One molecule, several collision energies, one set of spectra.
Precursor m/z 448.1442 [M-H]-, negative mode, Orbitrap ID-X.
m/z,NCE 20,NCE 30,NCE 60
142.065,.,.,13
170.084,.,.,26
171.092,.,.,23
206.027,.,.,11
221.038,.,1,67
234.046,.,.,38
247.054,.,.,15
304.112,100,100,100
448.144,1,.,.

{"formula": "C23H23N5O3S", "smiles": "CC1=C(c2ccccc2)S(=O)(=O)N=C1N1CCCN(C(=O)Nc2cccc(C#N)c2)CC1", "name": "N-(3-CYANOPHENYL)-4-(4-METHYL-1,1-DIOXIDO-5-PHENYL-3-ISOTHIAZOLYL)-1,4-DIAZEPANE-1-CARBOXAMIDE"}
